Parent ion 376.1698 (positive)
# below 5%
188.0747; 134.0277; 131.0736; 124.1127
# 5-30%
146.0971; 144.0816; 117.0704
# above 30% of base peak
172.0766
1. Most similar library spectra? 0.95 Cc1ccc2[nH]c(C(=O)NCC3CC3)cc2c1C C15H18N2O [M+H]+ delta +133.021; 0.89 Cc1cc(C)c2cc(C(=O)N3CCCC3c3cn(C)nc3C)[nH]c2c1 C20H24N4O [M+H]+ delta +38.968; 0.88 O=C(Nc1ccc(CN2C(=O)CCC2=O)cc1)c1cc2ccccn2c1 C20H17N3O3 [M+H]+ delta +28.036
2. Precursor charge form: [M+H]+
3. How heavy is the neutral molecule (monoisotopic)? 375.1617
4. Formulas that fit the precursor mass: C19H23ClFN5 (-0.2 ppm), C19H25N3O3S (+2.3 ppm), C12H30N3O6PS (+8.6 ppm); 82 CHNOPSFCl formulas within 10 ppm
5. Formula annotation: C19H25N3O3S
6. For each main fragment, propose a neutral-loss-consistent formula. 172.0766 C11H10NO+; 146.0971 C10H12N+; 144.0816 C10H10N+
7. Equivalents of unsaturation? 9
8. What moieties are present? amide, sulfonamide, benzene ring, indole, piperidine
9. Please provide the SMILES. O=S(=O)(C1CC1)N1CCCC(NC(=O)c2cc3c(C)c(C)ccc3[nH]2)C1
10. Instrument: Bruker timsTOF Pro 2
11. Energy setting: 40 eV
12. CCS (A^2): 190.6
